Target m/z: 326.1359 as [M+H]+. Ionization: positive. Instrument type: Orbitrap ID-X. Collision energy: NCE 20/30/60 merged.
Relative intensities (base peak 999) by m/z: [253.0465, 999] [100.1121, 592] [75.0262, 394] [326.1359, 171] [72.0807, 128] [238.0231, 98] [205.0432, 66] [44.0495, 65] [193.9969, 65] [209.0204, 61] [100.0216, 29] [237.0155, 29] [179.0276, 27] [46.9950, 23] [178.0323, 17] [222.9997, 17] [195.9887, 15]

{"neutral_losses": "C4H11N (diethylamine) to 253.0465", "formula": "C15H23N3OS2", "rdbe": "6", "smiles": "CCN(CC)CCOc1nc(SC)nc2sc(C)c(C)c12"}
